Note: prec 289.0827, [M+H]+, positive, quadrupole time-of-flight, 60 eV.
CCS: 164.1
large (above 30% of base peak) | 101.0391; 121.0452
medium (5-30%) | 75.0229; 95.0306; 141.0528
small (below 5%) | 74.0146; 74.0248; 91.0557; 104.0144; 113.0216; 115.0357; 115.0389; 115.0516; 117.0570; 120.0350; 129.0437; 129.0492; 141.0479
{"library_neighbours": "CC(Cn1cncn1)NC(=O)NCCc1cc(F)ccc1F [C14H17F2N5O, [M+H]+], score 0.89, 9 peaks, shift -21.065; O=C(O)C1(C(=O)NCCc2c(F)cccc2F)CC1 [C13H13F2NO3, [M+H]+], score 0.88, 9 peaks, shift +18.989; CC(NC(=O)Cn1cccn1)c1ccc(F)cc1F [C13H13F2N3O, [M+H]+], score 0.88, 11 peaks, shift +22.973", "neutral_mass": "288.0744", "formula": "C12H14F2N2O2S", "fragments": "121.0452 C8H6F+; 101.0391 C8H5+; 75.0229 C6H3+", "smiles": "CC(NC(=O)CSCC(N)=O)c1ccc(F)cc1F", "name": "2-[(carbamoylmethyl)sulfanyl]-N-[1-(2,4-difluorophenyl)ethyl]acetamide"}
